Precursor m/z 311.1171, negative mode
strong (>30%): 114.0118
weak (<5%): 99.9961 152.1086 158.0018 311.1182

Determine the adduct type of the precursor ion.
[M-H]-
Monoisotopic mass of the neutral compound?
312.1241
Give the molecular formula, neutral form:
C15H21ClN2O3
Assign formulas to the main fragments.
114.0118 C5H5ClN-
Groups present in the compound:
carboxylic acid; amide; piperidine; aryl chloride
What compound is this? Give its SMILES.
Cn1cc(Cl)cc1C(=O)N1CCCC(C(C)(C)C(=O)O)C1
Which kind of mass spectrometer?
Orbitrap ID-X
Which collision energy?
NCE 45
